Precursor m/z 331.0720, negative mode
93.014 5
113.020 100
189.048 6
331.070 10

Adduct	[M-H]-
Neutral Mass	332.0795
Formula	C17H14F2N2OS
Name	N-(3-cyano-5-methyl-4,5,6,7-tetrahydro-1-benzothiophen-2-yl)-2,6-difluorobenzamide
Smiles	N#Cc1c(NC(=O)c2c(F)cccc2F)sc2c1CC(C)CC2
Instrument	Orbitrap ID-X
Collision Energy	30% (normalized)
